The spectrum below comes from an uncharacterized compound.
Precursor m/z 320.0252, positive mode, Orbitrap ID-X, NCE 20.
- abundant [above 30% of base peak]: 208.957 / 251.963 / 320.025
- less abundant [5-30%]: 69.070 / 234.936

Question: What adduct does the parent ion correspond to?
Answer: [M+H]+
Question: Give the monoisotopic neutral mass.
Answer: 319.0182
Question: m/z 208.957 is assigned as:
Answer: C4H6IN2+
Question: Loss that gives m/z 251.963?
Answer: C5H8
Question: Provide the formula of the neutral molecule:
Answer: C10H14IN3O
Question: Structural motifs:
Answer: amide; pyrazole
Question: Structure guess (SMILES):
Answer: Cn1ncc(I)c1C(=O)NC1CCCC1
